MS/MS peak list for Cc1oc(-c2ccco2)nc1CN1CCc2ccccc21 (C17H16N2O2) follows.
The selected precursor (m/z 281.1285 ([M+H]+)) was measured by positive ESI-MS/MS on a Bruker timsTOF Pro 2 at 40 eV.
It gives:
{69.034 9 (C4H5O+); 94.029 100 (C5H4NO+); 120.081 2 (C8H10N+); 132.081 2 (C9H10N+); 162.055 81 (C9H8NO2+)}
